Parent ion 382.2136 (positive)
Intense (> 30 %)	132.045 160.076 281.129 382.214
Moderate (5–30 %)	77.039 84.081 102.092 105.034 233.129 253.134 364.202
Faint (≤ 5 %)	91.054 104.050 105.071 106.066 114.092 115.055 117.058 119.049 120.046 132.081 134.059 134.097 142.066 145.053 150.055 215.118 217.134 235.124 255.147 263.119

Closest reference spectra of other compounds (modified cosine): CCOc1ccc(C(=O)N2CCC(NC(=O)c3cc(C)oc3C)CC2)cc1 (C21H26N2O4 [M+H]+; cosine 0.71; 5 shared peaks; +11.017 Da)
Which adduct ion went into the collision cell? [M+H]+
Give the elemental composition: C22H27N3O3
Which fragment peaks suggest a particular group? 105.034 = benzoyl, 77.039 = phenyl
Functional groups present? amide; alcohol; aniline nitrogen; benzene ring; pyrrolidine
Propose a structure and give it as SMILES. Cc1cccc(NC(=O)CNc2ccccc2C(=O)N2CCCC2CO)c1C
Which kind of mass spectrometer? Bruker timsTOF Pro 2
Energy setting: 20/40/60 eV combined
CCS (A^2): 195.6
